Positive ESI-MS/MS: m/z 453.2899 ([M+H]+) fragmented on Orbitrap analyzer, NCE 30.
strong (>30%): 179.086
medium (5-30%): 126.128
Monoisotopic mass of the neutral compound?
452.2828
Which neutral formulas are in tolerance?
C31H36N2O (-0.3 ppm), C23H38ClFN6 (-0.9 ppm), C20H38F6N2O2 (-2.5 ppm), C29H41O2P (-4.0 ppm), C22H44O7S (+4.1 ppm); 38 CHNOPSFCl formulas within 5 ppm
Write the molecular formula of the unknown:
C31H36N2O
Give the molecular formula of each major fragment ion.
179.086 C14H11+; 126.128 C8H16N+
SMILES:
Cc1cc(C)c(NC(=O)N(Cc2ccc3c(c2)Cc2ccccc2-3)C2CCCCCC2)c(C)c1
